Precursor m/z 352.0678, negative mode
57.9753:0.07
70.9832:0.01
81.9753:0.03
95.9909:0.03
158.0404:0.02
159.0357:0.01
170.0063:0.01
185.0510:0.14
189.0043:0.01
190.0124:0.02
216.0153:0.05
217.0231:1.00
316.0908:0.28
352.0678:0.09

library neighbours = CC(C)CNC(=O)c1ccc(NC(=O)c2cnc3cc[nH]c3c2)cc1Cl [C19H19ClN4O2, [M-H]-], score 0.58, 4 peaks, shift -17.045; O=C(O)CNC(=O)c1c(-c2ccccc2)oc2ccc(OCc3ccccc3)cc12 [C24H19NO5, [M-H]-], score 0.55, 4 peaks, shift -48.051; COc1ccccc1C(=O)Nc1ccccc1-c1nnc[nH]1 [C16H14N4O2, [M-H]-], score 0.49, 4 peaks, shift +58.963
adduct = [M+Cl]-
candidate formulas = C18H17ClFNO (+0.4 ppm), C8H15ClF3N7O (+1.7 ppm), C16H16FN3OS (-4.5 ppm); 28 CHNOPSFCl formulas within 5 ppm
formula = C16H16FN3OS
neutral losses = ClH (hydrogen chloride) to 316.0908
groups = amide, benzene ring, imidazole, thiazole, aryl fluoride
smiles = CC(C)(C)NC(=O)c1csc2nc(-c3ccc(F)cc3)cn12
instrument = Orbitrap ID-X, MSn scans merged into one pseudo-MS2
collision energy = stepped or merged NCE 15/20/40/60
